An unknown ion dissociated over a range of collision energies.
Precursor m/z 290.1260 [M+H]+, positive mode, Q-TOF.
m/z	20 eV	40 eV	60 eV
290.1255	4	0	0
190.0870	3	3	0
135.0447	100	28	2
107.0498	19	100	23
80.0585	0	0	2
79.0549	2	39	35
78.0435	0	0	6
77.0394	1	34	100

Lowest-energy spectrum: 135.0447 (C8H7O2+) on top. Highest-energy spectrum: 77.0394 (C6H5+) on top.
- Formula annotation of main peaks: 135.0447 C8H7O2+; 107.0498 C7H7O+; 79.0549 C6H7+; 77.0394 C6H5+
- What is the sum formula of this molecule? C13H15N5O3
- Resolved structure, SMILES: O=C(c1ccoc1C1CC1)N1CCOC(c2nnn[nH]2)C1
